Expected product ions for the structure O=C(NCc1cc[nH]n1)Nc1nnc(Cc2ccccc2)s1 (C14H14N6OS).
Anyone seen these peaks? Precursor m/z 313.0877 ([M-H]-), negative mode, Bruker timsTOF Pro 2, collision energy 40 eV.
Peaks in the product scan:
+++ over 30%: 72.9854 190.0449
++ 5 to 30%: 122.0357 148.0222
Collision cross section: 190.2
